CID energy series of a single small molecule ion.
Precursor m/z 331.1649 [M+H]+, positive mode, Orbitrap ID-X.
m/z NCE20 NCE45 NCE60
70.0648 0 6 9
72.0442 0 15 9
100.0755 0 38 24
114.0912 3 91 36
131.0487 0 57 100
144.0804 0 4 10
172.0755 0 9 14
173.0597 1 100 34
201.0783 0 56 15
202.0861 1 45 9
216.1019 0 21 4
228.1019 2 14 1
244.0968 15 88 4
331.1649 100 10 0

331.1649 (C18H23N2O4+) is most intense at low collision energy but is overtaken by 131.0487 (C9H7O+) at high collision energy.
1. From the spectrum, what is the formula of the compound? C18H22N2O4
2. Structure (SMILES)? c1ccc(C2C(C(C)=O)=C(O)C(=O)N2CCN2CCOCC2)cc1
3. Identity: 4-Acetyl-3-hydroxy-1-(2-morpholin-4-yl-ethyl)-5-phenyl-1,5-dihydro-pyrrol-2-one
